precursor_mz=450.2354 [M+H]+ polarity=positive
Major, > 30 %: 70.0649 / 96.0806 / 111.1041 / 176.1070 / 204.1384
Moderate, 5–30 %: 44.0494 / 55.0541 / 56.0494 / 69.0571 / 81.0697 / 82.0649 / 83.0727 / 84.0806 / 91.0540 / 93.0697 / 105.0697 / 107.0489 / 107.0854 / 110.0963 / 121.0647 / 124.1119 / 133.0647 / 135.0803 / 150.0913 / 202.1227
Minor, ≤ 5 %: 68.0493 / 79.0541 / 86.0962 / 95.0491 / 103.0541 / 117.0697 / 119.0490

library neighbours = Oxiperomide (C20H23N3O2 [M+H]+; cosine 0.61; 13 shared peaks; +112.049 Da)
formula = C24H30F3N3O2
fragments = 204.1384 C13H18NO+, 176.1070 C11H14NO+, 135.0803 C9H11O+, 133.0647 C9H9O+, 121.0647 C8H9O+, 111.1041 C7H13N+, 96.0806 C6H10N+, 70.0649 C4H8N+
smiles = FC(F)(F)c1ccc(OC2CCN(C3CCN(CCOc4ccccc4)CC3)CC2)nc1
instrument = Orbitrap ID-X
collision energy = 60% (normalized)
